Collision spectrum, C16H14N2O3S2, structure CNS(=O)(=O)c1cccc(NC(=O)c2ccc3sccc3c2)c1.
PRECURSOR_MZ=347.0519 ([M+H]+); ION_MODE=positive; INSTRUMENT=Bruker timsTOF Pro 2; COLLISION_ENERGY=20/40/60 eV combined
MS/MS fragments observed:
89.0388 : 6 | 133.0112 : 48 <C8H5S+> | 135.0264 : 4 <C8H7S+> | 137.0352 : 11 | 161.0063 : 100 <C9H5OS+> | 190.0660 : 9 | 219.0688 : 14 | 234.0377 : 21 <C15H8NS+> | 252.0486 : 56 <C15H10NOS+> | 254.0486 : 4 | 347.0526 : 35 <C16H15N2O3S2+>
